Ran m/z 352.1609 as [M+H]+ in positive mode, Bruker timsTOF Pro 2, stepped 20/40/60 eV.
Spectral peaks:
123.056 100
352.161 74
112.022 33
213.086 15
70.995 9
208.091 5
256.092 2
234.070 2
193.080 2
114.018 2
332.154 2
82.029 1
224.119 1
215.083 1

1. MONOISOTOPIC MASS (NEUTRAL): 351.1529
2. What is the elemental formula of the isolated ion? C16H23FN5OS+
3. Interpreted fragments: 213.086 C10H14FN2S+, 123.056 C6H7N2O+, 112.022 C5H6NS+
4. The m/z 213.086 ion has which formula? C10H14FN2S+
5. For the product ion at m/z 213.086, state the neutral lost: C6H9N3O
6. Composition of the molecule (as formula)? C16H22FN5OS
7. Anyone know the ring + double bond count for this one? 8
8. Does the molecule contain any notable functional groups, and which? amide, tertiary amine, pyrrolidine, pyrazole, thiazole
9. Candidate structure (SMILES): Cc1nc(CN2CC(F)CC2CNC(=O)c2cn(C)nc2C)cs1
